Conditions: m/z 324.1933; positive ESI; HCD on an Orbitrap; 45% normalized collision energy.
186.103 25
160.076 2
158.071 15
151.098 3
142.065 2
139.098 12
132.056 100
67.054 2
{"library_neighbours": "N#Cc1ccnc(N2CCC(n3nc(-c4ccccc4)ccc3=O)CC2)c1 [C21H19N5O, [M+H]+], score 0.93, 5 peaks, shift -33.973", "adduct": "[M+H]+", "formula": "C17H21N7", "groups": "nitrile, pyridine, piperidine, pyrimidine", "smiles": "CN(C)c1cc(NC2CCN(c3cc(C#N)ccn3)CC2)ncn1"}
